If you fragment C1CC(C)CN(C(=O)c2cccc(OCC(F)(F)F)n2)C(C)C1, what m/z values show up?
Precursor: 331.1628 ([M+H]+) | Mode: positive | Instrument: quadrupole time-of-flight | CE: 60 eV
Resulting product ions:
93.021 999 C5H3NO+
128.031 54
176.032 640 C7H5F3NO+
194.043 35
CCS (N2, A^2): 171.7
